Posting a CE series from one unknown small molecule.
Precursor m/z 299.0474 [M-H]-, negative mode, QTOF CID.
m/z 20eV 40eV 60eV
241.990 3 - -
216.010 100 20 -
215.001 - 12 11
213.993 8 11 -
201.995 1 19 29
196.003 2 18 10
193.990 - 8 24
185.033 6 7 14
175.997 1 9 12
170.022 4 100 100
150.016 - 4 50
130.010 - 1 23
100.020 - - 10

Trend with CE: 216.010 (C9H5F3NS-) dominant early, 170.022 (C8H3F3N-) dominant late.
1. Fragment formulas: 216.010 C9H5F3NS-; 215.001 C9H4F3NS-; 213.993 C9H3F3NS-; 201.995 C8H3F3NS-; 196.003 C9H4F2NS-; 175.997 C9H3FNS-; 170.022 C8H3F3N-; 150.016 C8H2F2N-
2. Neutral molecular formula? C13H11F3N2OS
3. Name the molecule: 2-{[4-cyano-3-(trifluoromethyl)phenyl]sulfanyl}-N-(prop-2-en-1-yl)acetamide
4. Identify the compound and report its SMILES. C=CCNC(=O)CSc1ccc(C#N)c(C(F)(F)F)c1
